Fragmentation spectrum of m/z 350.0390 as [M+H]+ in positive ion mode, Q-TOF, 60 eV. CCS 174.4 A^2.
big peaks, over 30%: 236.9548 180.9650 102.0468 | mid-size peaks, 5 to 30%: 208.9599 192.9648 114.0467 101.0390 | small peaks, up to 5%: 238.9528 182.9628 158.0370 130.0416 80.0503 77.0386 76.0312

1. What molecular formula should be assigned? C16H16BrNO3
2. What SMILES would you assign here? C=CC1OCCC1NC(=O)c1oc2ccc(Br)cc2c1C
3. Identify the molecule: rac-5-bromo-N-[(2R,3S)-2-ethenyloxolan-3-yl]-3-methyl-1-benzofuran-2-carboxamide
